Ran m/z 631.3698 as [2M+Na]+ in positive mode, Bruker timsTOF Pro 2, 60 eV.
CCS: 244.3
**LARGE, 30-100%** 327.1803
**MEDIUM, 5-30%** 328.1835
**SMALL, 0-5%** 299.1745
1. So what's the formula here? C16H24N4O2
2. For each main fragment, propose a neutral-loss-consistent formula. 327.1803 C16H24N4NaO2+
